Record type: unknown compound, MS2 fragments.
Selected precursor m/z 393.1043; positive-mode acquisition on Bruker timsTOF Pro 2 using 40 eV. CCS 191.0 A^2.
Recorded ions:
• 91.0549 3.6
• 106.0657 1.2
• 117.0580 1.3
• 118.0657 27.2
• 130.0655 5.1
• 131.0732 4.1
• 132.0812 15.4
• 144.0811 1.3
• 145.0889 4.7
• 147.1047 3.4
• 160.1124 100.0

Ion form [M+H]+; neutral M computed as 393.1043 - 1.0073 = 392.0970.
Mass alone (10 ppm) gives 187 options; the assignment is C19H21ClN2O3S, error +2.3 ppm, RDBE 10.
How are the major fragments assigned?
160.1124 C11H14N+, loss of C8H8ClNO3S
145.0889 C10H11N+, loss of C9H11ClNO3S
132.0812 C9H10N+, loss of C10H12ClNO3S
131.0732 C9H9N+, loss of C10H13ClNO3S
130.0655 C9H8N+, loss of C10H14ClNO3S
118.0657 C8H8N+, loss of C11H14ClNO3S
91.0549 C7H7+, loss of C12H15ClN2O3S; benzyl/tropylium
Pieces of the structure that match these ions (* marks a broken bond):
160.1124 *CN1c2ccccc2CCC1C
145.0889 *N1c2ccccc2CCC1C
132.0812 *C1CCc2ccccc2N1*
131.0732 *C1CCc2ccccc2N1*
Record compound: N-(2-chloro-5-methanesulfonylphenyl)-2-(2-methyl-1,2,3,4-tetrahydroquinolin-1-yl)acetamide [C19H21ClN2O3S] CC1CCc2ccccc2N1CC(=O)Nc1cc(S(C)(=O)=O)ccc1Cl
